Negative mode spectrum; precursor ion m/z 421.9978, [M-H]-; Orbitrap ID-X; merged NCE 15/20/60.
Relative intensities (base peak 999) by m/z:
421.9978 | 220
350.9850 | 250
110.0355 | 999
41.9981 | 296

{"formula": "C17H12Cl3N5O2", "class": "Benzene and substituted derivatives / Benzophenones", "smiles": "NC(=O)c1nnn(Cc2cc(Cl)c(C(=O)c3ccc(Cl)cc3)c(Cl)c2)c1N", "name": "Carboxyamidotriazole"}
